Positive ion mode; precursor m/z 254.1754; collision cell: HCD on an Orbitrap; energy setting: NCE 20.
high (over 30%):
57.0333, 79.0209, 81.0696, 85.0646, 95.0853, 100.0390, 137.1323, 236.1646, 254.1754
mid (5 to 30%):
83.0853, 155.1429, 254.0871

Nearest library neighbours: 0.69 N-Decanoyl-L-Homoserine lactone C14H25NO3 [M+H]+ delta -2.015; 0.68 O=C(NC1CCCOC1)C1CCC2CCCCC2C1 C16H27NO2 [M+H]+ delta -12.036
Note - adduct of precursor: [M+H-H2O]+
Deduce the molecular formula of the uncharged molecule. C14H25NO4
What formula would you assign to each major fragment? 137.1323 C10H17+; 95.0853 C7H11+; 85.0646 C5H9O+; 81.0696 C6H9+; 57.0333 C3H5O+
Can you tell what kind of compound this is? Fatty Acyls / Fatty amides
Detected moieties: carboxylic acid; amide; ketone
SMILES: CCCCCCCC(=O)C(C)NC(=O)CCC(=O)O
